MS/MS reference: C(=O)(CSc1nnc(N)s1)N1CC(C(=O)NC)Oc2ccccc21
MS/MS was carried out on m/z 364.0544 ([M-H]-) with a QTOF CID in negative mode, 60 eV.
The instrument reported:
108.0435 55
118.0308 4
130.0530 12
131.0627 7
132.0439 22
134.0622 100
Collision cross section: 198.5
